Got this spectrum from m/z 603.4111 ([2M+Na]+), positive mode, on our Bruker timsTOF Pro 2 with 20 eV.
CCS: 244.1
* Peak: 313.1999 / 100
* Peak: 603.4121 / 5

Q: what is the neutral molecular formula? C16H26N4O. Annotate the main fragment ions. 313.1999 C16H26N4NaO+.
